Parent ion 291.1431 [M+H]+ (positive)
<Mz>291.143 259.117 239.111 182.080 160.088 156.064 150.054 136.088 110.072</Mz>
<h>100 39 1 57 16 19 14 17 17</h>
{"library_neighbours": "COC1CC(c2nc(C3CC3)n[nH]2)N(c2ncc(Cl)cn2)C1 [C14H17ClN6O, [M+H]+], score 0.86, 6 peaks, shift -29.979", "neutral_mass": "290.1354", "candidate_formulas": "C12H17F3N4O (+1.3 ppm), C8H19N8O2P (-3.6 ppm), C10H22N6S2 (+3.7 ppm), C15H16F2N4 (+5.2 ppm); 21 CHNOPSFCl formulas within 10 ppm", "formula": "C12H17F3N4O", "fragments": "259.117 C11H14F3N4+; 182.080 C7H11F3NO+; 156.064 C5H9F3NO+; 150.054 C6H7F3N+", "smiles": "C(N1CC(OC)CC1c1nc(C2CC2)n[nH]1)C(F)(F)F", "name": "3-cyclopropyl-5-[(2S,4R)-4-methoxy-1-(2,2,2-trifluoroethyl)pyrrolidin-2-yl]-1H-1,2,4-triazole", "instrument": "Bruker timsTOF Pro 2", "collision_energy": "20 eV", "ccs": "160.0"}
